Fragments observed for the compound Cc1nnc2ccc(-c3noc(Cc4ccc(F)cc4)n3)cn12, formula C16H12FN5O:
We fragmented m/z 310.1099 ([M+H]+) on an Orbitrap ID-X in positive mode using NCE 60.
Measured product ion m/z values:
strong (>30%): 109.0446 159.0663 175.0613
medium (5-30%): 106.0397 117.0318 118.0398 133.0506 134.0346 174.0774 310.1095
weak (<5%): 79.0289 136.0504 269.0833
